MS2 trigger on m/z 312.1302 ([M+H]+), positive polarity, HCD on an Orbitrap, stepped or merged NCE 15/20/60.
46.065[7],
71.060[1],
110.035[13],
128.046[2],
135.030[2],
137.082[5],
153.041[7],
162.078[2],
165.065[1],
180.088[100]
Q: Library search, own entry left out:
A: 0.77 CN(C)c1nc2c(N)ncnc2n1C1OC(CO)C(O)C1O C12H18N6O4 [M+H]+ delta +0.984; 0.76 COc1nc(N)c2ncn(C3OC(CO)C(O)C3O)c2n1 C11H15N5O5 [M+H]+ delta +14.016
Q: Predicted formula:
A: C12H17N5O5
Q: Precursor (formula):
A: C12H18N5O5+
Q: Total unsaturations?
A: 7
Q: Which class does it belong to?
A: Nucleosides, nucleotides, and analogues / Purine nucleosides
Q: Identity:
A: N,N-Dimethylguanosine
Q: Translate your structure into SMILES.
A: CN(C)c1nc(=O)c2ncn(C3OC(CO)C(O)C3O)c2[nH]1
Q: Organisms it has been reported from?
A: Lactobacillus acidophilus
